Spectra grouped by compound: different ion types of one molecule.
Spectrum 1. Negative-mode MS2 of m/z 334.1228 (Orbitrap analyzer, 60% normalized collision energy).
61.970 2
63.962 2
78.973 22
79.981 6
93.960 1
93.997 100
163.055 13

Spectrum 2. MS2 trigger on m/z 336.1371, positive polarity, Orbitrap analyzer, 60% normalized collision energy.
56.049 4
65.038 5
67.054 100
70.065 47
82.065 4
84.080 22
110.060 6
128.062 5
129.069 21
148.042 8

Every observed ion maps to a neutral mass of 335.1301 from 334.1228 as [M-H]-, 335.1298 from 336.1371 as [M+H]+.
{"formula": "C16H21N3O3S", "fragments": "from the [M+H]+ precursor, 148.042 C5H10NO2S+, 129.069 C10H9+, 84.080 C5H10N+, 70.065 C4H8N+, 67.054 C5H7+", "smiles": "NS(=O)(=O)CC1CCCN1C(=O)NC1C2Cc3ccccc3C21"}
